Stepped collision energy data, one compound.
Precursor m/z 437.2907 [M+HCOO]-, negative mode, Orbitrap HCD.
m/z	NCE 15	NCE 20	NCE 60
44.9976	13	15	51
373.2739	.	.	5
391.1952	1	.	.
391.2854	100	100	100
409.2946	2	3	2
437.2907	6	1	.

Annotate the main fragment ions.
391.2854 C24H39O4-; 44.9976 CHO2-
Write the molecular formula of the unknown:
C24H40O4
Class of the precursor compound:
Bile acids, alcohols and derivatives
Connectivity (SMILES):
CC(CCC(=O)O)C1CCC2C3C(O)CC4CC(O)CCC4(C)C3CCC12C
It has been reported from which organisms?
Homo sapiens
